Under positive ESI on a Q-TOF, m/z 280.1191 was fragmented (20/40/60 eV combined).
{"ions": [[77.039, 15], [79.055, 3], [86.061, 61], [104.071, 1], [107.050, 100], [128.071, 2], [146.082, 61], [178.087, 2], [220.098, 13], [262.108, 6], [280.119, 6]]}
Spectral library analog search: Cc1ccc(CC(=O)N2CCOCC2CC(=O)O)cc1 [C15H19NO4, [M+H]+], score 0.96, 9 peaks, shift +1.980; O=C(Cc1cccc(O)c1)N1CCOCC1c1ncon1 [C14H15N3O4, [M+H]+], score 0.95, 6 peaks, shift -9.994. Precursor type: [M+H]+. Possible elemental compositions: C10H13F4N5 (+4.0 ppm), C14H17NO5 (+4.1 ppm), C8H18N5O4P (+7.8 ppm), C9H15F2N5O3 (-8.9 ppm); 20 CHNOPSFCl formulas within 10 ppm. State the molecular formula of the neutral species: C14H17NO5. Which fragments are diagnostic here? 107.050 = hydroxybenzyl, 77.039 = phenyl. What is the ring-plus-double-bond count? 7. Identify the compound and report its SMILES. O=C(O)CC1COCCN1C(=O)Cc1ccc(O)cc1. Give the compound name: 2-{4-[2-(4-hydroxyphenyl)acetyl]morpholin-3-yl}acetic acid.
